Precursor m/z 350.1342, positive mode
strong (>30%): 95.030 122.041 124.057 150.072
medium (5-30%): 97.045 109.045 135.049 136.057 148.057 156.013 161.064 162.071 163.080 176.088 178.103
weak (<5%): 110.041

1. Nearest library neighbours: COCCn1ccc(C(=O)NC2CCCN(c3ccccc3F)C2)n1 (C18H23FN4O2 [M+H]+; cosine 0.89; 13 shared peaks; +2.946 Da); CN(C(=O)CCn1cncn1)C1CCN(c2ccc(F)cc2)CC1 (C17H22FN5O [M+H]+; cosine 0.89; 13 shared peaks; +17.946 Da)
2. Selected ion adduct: [M+H]+
3. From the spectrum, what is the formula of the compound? C17H20FN3O2S
4. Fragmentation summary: 124.057 C7H7FN+; 122.041 C7H5FN+; 95.030 C6H4F+
5. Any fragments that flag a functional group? 109.045 = fluorobenzyl
6. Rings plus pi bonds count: 9
7. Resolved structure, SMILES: COCc1nc(C(=O)NC2CCN(c3ccc(F)cc3)CC2)cs1
8. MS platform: Bruker timsTOF Pro 2
9. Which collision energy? 60 eV
10. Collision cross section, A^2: 184.6
